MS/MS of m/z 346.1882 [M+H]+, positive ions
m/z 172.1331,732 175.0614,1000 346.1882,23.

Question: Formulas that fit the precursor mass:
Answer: C15H28N3O4P (-2.4 ppm), C17H23N5O3 (+2.4 ppm), C13H27F3N3O2P (+4.7 ppm); 19 CHNOPSFCl formulas within 5 ppm
Question: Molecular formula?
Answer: C17H23N5O3
Question: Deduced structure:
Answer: Cc1cc2nccc(NC(=O)N3CC(C)OC4(CCOCC4)C3)n2n1
Question: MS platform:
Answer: Orbitrap ID-X
Question: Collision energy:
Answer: NCE 20
